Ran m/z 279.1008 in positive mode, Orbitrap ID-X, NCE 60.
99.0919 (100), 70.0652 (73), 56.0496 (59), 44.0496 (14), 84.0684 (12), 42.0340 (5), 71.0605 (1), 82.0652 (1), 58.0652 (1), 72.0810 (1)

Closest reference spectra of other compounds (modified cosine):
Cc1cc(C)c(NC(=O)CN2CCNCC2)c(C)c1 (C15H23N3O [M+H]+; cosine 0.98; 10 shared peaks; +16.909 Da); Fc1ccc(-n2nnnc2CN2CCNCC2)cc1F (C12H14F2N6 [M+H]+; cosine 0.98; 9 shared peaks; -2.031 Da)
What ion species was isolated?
[M+H]+
Candidate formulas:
C13H15ClN4O (+0.3 ppm), C13H14F4O2 (+1.9 ppm), C10H15F5O3 (-2.2 ppm), C7H16F2N2O7 (+3.5 ppm); 17 CHNOPSFCl formulas within 5 ppm
Proposed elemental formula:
C13H15ClN4O
Report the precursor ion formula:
C13H16ClN4O+
Peak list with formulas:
99.0919 C5H11N2+, 70.0652 C4H8N+, 56.0496 C3H6N+
Which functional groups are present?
secondary amine; tertiary amine; benzene ring; piperazine; pyrimidine; aryl chloride
Structure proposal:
C1CNCCN1Cc1nc(=O)c2cc(Cl)ccc2[nH]1
